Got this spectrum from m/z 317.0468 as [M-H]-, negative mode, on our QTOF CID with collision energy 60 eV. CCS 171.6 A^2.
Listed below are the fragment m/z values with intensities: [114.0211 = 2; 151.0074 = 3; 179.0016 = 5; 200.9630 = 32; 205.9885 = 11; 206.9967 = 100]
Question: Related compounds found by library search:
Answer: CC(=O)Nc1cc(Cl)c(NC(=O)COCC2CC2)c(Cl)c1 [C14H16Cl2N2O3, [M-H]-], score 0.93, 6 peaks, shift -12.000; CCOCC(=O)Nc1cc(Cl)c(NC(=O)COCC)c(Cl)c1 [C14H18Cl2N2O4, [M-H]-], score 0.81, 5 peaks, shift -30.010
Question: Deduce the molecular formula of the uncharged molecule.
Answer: C13H16Cl2N2O3
Question: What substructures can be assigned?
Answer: amide, benzene ring, aryl chloride
Question: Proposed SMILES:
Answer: CC(=O)Nc1cc(Cl)c(NC(=O)COC(C)C)c(Cl)c1
Question: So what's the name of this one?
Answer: N-(2,6-dichloro-4-acetamidophenyl)-2-(propan-2-yloxy)acetamide
